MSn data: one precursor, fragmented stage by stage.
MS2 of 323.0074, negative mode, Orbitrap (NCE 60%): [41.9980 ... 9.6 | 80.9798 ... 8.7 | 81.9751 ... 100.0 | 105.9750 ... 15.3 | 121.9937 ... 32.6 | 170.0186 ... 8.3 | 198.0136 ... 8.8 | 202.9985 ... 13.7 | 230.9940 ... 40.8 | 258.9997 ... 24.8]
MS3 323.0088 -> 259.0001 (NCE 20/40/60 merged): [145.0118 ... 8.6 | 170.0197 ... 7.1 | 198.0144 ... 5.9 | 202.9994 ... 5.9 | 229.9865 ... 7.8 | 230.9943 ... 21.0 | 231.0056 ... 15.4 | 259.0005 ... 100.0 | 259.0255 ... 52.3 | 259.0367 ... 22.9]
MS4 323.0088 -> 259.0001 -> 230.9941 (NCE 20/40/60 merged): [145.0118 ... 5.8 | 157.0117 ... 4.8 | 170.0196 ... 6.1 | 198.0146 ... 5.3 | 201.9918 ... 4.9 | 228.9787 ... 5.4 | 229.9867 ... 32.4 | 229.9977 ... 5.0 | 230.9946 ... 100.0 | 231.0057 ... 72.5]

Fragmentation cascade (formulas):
C14H12ClN2OS2- -(C2H5Cl)-> C12H7N2OS2- -(N2)-> C12H7OS2-
Name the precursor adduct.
[M-H]-
Neutral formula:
C14H13ClN2OS2
Putative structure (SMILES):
O=C(NN=Cc1ccc(Cl)s1)c1csc2c1CCCC2
Name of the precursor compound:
N'-[(5-chloro-2-thienyl)methylene]-4,5,6,7-tetrahydro-1-benzothiophene-3-carbohydrazide
